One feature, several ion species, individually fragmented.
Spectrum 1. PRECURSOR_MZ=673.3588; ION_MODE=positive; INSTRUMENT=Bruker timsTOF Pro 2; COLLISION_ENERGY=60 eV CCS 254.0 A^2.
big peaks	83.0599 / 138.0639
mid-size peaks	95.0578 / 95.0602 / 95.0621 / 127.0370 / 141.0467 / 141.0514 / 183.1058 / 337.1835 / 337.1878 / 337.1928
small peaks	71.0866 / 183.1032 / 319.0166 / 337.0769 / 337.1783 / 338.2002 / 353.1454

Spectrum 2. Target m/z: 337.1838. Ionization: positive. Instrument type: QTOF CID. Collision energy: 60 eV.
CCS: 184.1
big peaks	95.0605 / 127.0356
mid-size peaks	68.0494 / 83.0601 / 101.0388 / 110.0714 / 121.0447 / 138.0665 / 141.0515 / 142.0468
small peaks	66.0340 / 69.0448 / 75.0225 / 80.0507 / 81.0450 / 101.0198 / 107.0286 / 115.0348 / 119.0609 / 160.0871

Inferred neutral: 336.1758 from 673.3588 as [2M+H]+, 336.1765 from 337.1838 as [M+H]+
Q: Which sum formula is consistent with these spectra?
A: C17H22F2N4O
Q: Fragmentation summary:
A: from the [M+H]+ precursor, 138.0665 C6H8N3O+; 127.0356 C7H5F2+; 110.0714 C5H8N3+; 95.0605 C5H7N2+; 83.0601 C4H7N2+
Q: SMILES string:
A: Cn1cc(CNC(=O)NC(c2ccc(F)cc2F)C(C)(C)C)cn1
